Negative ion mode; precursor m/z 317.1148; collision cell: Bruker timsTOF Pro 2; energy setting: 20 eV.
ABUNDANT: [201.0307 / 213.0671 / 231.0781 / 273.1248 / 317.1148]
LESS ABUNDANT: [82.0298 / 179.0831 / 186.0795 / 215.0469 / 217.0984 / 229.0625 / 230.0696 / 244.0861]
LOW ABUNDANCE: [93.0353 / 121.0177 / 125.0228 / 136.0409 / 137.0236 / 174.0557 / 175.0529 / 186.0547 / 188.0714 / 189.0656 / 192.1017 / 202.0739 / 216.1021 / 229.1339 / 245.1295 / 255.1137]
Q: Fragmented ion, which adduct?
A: [M-H]-
Q: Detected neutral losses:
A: CO2 (carbon dioxide) to 273.1248
Q: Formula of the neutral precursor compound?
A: C16H18N2O5
Q: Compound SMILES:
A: Cc1oc(CNC(=O)c2ccc(OC(C)C)nc2)cc1C(=O)O
